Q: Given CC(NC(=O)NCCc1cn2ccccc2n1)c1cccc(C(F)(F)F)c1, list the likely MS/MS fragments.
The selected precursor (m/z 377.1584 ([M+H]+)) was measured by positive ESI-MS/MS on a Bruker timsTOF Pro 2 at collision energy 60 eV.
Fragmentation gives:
          MZ    Intensity          Ion
     145.076         1.00      C9H9N2+
     132.069         0.33      C8H8N2+
     133.076         0.32      C8H9N2+
     188.082         0.18   C10H10N3O+
     133.046         0.09
      78.034         0.08
     153.052         0.04
     131.061         0.04      C8H7N2+
     118.066         0.02       C8H8N+
CCS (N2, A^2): 177.5
